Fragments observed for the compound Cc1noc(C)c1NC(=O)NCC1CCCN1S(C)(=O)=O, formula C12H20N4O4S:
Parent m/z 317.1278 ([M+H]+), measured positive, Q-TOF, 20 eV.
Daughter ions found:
96.0447 166 C5H6NO+
113.0713 999 C5H9N2O+
127.0873 387 C6H11N2O+
162.0589 197 C6H12NO2S+
179.0854 210 C6H15N2O2S+
205.0645 347 C7H13N2O3S+
221.1173 101
317.1281 77 C12H21N4O4S+
